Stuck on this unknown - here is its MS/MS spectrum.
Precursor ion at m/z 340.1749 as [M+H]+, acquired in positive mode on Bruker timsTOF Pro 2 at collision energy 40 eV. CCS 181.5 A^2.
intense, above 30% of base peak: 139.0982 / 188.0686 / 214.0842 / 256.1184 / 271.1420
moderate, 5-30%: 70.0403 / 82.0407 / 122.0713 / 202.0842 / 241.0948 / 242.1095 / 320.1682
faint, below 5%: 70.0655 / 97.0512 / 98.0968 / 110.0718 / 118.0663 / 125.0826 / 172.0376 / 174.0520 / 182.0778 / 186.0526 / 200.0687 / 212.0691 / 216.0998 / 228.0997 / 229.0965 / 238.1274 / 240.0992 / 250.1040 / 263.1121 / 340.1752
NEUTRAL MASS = 339.1671
PRECURSOR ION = C16H21F3N5+
FORMULA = C16H20F3N5
SMILES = CC1CN(c2ccc(C(F)(F)F)cc2)CC(C)N1Cc1nc[nH]n1
NAME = 2,6-dimethyl-1-[(1H-1,2,4-triazol-3-yl)methyl]-4-[4-(trifluoromethyl)phenyl]piperazine
